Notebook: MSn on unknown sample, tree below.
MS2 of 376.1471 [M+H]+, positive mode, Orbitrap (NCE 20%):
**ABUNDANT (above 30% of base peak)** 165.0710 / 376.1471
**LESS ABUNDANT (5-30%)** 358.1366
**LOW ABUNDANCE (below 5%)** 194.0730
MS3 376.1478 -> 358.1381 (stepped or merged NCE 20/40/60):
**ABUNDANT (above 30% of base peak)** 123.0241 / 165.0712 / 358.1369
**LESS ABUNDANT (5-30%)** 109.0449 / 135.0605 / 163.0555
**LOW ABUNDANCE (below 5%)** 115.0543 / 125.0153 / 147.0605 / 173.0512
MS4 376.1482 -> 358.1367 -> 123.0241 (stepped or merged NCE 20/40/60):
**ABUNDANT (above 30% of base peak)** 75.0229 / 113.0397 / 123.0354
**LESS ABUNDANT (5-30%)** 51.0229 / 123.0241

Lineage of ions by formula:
C21H24ClFNO2+ -(H2O)-> C21H22ClFNO+ -(C14H18ClN)-> C7H4FO+
{"formula": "C21H23ClFNO2", "class": "Organic oxygen compounds > Organooxygen compounds > Carbonyl compounds", "smiles": "O=C(CCCN1CCC(O)(c2ccc(Cl)cc2)CC1)c1ccc(F)cc1", "name": "haloperidol"}
